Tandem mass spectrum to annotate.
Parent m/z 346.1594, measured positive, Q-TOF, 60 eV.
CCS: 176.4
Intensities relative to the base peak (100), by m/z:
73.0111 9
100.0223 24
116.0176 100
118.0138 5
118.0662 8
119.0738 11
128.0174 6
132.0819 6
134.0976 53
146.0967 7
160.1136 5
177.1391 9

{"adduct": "[M+H]+", "formula": "C18H23N3O2S", "groups": "amide; aniline nitrogen; benzene ring; piperazine; thiazole", "smiles": "Cc1cccc(N2CCN(C(=O)CCn3c(C)csc3=O)CC2)c1"}
